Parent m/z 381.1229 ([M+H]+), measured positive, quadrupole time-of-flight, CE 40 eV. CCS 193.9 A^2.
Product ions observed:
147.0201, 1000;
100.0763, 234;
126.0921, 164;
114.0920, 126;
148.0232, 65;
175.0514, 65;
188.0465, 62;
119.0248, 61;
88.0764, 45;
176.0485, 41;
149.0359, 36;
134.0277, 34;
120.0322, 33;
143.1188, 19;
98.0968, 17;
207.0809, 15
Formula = C16H20N4O5S
Groups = amide; sulfonamide; pyridine; morpholine
Smiles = CCc1noc2ncc(C(=O)N3CC(S(=O)(=O)N4CCOCC4)C3)cc12
